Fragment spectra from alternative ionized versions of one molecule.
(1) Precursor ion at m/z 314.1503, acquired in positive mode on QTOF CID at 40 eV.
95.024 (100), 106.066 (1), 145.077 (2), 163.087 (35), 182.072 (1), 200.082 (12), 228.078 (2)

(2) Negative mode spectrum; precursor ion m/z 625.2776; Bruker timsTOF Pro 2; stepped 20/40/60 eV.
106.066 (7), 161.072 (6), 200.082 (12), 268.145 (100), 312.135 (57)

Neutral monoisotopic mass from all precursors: 313.1430 from 314.1503 as [M+H]+, 313.1424 from 625.2776 as [2M-H]-.
1. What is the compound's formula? C17H19N3O3
2. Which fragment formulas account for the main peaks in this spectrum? from the [M+H]+ precursor, 200.082 C11H10N3O+; 163.087 C9H11N2O+; 95.024 C4H3N2O+
3. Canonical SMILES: O=C(O)Cc1cccc(NC(=O)c2ccn(C3CCCC3)n2)c1
